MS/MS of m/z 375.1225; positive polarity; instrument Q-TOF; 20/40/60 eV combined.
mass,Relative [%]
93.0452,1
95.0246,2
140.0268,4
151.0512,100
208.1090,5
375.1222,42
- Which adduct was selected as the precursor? [M+H]+
- Neutral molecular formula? C18H19ClN4O3
- Anyone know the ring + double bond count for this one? 11
- Give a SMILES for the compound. CN(C(=O)c1cc2n(n1)CCCO2)C1CCN(c2ccccc2Cl)C1=O
